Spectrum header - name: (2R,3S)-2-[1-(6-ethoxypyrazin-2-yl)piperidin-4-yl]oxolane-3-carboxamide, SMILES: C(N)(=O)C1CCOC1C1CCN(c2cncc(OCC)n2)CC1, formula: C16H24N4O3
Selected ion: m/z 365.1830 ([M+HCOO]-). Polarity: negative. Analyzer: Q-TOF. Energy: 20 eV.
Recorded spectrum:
319.177 999 C16H23N4O3-
330.121 529
331.132 78
Ion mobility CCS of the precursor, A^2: 193.9
